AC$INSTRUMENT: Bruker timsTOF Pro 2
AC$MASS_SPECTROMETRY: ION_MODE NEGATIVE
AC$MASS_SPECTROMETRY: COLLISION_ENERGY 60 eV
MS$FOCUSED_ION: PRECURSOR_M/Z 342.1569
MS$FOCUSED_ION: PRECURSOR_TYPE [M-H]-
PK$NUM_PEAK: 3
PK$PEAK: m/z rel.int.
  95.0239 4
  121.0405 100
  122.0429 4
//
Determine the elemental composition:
C17H21N5O3
Annotate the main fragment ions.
121.0405 C6H5N2O-, 95.0239 C4H3N2O-
Can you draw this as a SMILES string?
CC1Cc2c(nn(C)c2C(=O)N2CC(c3nccc(O)n3)C2)C(C)O1
